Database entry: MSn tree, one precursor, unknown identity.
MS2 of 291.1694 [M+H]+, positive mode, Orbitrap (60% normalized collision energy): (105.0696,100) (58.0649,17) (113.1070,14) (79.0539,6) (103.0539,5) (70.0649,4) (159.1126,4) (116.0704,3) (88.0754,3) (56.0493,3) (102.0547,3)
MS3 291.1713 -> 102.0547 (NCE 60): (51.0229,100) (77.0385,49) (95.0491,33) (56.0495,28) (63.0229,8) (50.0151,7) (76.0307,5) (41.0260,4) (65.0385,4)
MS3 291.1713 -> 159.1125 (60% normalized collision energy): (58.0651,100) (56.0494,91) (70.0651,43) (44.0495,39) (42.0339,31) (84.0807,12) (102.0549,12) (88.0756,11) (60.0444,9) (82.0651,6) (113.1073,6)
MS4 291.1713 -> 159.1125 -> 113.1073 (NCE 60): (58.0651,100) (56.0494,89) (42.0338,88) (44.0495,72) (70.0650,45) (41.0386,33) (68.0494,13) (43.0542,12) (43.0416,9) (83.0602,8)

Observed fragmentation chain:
C16H23N2O3+ -(C12H15NO)-> C4H8NO2+
C16H23N2O3+ -(C9H8O)-> C7H15N2O2+ -(CH2O2)-> C6H13N2+
formula	C16H22N2O3
smiles	CC(C(=O)N1CCCN(CC(=O)O)CC1)c1ccccc1
